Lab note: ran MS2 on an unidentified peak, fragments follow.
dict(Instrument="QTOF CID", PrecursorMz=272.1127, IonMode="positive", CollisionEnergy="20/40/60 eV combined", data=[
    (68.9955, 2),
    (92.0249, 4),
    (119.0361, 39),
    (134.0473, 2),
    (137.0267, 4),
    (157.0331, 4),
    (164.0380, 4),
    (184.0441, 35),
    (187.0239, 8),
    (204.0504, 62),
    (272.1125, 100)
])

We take [M+H]+, so the intact neutral weighs 272.1127 - 1.0073 = 271.1054 Da.
20 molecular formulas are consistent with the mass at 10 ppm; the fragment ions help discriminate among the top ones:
C10H17ClF3N3 -3.3 ppm, 93%
C11H12F3N5 +3.5 ppm, 100%
C13H18FNO2S +4.4 ppm, 93%
C10H16F3NO4 +8.4 ppm, 97%
The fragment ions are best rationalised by C11H12F3N5 (delta +3.5 ppm, RDBE 7).
Observed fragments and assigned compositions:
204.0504 C6H5F3N5+, loss of C5H8
187.0239 C6H2F3N4+, loss of C5H11N
184.0441 C6H4F2N5+, loss of C5H9F
164.0380 C6H3FN5+, loss of C5H10F2
119.0361 C5H3N4+, loss of C6H10F3N
Assign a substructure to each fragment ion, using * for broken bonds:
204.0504 *Nc1nc(C(F)(F)F)nc2[nH]cnc12
187.0239 *c1nc(C(F)(F)F)nc2[nH]cnc12
119.0361 *c1nc(*)c2nc[nH]c2n1
Answer: C11H12F3N5, FC(F)(F)c1nc(NC2CCCC2)c2nc[nH]c2n1
